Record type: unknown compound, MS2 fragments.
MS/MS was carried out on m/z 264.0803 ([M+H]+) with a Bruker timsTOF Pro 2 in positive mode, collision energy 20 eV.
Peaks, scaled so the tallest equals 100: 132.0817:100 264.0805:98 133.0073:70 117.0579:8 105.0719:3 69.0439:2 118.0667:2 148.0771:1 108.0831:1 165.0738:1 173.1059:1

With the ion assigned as [M+H]+, the free molecule has mass 264.0803 - 1.0073 = 263.0730.
30 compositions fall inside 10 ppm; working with C12H13N3O2S (+0.7 ppm; RDBE 8).
Can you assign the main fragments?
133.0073 C3H5N2O2S+, loss of C9H9N
132.0817 C9H10N+, loss of C3H4N2O2S
117.0579 C8H7N+, loss of C4H7N2O2S
Q: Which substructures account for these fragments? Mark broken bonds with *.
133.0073 *S(=O)(=O)c1cn[nH]c1
132.0817 *N1CCc2c(C)cccc21
117.0579 *c1cccc2c1CCN2*
Pretty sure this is n1cc(S(=O)(=O)N2CCc3c(C)cccc32)c[nH]1 - formula checks out as C12H13N3O2S.
